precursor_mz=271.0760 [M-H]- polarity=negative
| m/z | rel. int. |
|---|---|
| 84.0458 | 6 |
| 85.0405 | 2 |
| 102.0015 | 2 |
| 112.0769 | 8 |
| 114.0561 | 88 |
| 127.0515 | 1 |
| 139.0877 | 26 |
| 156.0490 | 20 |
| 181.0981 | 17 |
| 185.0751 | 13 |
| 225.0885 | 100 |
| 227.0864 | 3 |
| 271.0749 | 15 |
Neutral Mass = 272.0831
Candidate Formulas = C11H16N2O4S (+0.7 ppm), C12H9FN6O (+4.0 ppm), C8H15ClF2N4O2 (-6.9 ppm); 40 CHNOPSFCl formulas within 10 ppm
Formula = C11H16N2O4S
Fragments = 225.0885 C10H13N2O4-; 185.0751 C8H13N2OS-; 181.0981 C9H13N2O2-; 156.0490 C7H10NOS-; 139.0877 C7H11N2O-; 114.0561 C5H8NO2-; 112.0769 C6H10NO-; 84.0458 C4H6NO-
Groups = carboxylic acid, amide, thioether, pyrrolidine
Name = 1-(3-acetyl-1,3-thiazolidine-4-carbonyl)pyrrolidine-3-carboxylic acid
Smiles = CC(=O)N1CSCC1C(=O)N1CCC(C(=O)O)C1
Instrument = Bruker timsTOF Pro 2
Collision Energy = stepped 20/40/60 eV
Ccs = 161.6
